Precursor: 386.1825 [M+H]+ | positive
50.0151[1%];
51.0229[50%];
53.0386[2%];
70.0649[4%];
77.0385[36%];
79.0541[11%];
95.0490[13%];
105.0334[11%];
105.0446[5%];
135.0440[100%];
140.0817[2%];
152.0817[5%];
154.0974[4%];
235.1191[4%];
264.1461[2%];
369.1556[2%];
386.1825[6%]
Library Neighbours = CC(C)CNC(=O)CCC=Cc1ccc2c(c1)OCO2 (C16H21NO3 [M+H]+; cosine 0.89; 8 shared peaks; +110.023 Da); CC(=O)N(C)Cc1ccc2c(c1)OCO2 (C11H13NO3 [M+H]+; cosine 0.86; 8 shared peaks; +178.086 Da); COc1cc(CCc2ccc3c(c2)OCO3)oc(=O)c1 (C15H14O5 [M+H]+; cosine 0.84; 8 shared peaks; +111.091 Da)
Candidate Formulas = C19H23N5O4 (+0.6 ppm), C12H29ClN7O3P (-1.5 ppm), C15H30F2N3O2PS (-3.2 ppm); 37 CHNOPSFCl formulas within 5 ppm
Formula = C19H23N5O4
Smiles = CN(C)c1cncc(OC2CCN(C(=O)NCc3ccc4c(c3)OCO4)C2)n1
Instrument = Orbitrap ID-X, MSn scans merged into one pseudo-MS2
Collision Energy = merged NCE 20/30/40/60
